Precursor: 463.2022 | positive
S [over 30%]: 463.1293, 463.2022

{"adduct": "[M+H]+", "candidate_formulas": "C23H26N8OS (-0.2 ppm), C25H26F4N2O2 (+4.1 ppm), C14H34N6O7S2 (+4.1 ppm); 113 CHNOPSFCl formulas within 5 ppm", "formula": "C25H26F4N2O2", "precursor_ion": "C25H27F4N2O2+", "instrument": "Orbitrap ID-X", "collision_energy": "20% (normalized)"}
